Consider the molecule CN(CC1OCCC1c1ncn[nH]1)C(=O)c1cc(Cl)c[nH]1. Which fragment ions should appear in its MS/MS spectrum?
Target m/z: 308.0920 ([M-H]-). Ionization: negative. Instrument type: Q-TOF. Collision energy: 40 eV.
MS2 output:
tall [> 30 %]: [181.1097 [C8H13N4O-]]
medium [5–30 %]: [163.0991 [C8H11N4-] 157.0177 [C6H6ClN2O-] 151.0992 [C7H11N4-] 120.0571 [C6H6N3-] 108.0569 [C5H6N3-] 99.9968 [C4H3ClN-] 94.0412 [C4H4N3-]]
short [≤ 5 %]: [179.0932 [C8H11N4O-] 135.0674 [C6H7N4-] 122.0359 [C5H4N3O-] 121.0645 107.0492]
CCS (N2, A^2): 166.1
